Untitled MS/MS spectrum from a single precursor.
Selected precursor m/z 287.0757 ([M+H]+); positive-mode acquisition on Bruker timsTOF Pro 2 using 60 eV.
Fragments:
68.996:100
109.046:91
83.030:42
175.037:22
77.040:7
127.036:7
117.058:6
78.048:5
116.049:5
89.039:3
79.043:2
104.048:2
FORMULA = C11H9F3N4O2
GROUPS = amide; benzene ring; trifluoromethyl
SMILES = c1n[nH]nc1C(=O)NCc1ccc(OC(F)(F)F)cc1
